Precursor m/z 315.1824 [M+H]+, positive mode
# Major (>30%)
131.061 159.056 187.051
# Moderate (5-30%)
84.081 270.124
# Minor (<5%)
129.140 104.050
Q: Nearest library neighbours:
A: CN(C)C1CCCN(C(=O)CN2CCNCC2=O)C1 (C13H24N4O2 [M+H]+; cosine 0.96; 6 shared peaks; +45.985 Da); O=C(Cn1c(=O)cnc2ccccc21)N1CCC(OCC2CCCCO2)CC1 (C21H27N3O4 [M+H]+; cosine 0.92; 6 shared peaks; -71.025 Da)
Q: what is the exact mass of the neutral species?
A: 314.1743
Q: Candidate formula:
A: C17H22N4O2
Q: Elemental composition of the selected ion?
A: C17H23N4O2+
Q: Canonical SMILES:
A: CN(C)C1CCCN(C(=O)Cn2c(=O)cnc3ccccc32)C1
Q: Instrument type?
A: Bruker timsTOF Pro 2
Q: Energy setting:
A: 40 eV
